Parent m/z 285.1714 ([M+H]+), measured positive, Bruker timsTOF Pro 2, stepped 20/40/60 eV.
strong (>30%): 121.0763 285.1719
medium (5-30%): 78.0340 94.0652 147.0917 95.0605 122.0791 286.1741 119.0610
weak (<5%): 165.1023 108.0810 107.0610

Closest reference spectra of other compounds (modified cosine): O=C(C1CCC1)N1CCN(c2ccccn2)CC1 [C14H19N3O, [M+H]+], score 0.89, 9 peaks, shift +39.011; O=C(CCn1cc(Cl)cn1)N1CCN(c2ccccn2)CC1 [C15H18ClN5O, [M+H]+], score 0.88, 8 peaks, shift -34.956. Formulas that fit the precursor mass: C16H20N4O (+1.5 ppm), C14H25N2O2P (-4.4 ppm), C10H22F2N4O3 (-6.6 ppm), C13H26F2O2S (+6.9 ppm); 17 CHNOPSFCl formulas within 10 ppm. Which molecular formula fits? C16H20N4O. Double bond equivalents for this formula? 9. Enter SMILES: Cn1ccc(CN2CCN(c3ccccn3)CC2)cc1=O. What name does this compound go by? 1-methyl-4-{[4-(pyridin-2-yl)piperazin-1-yl]methyl}-1,2-dihydropyridin-2-one.
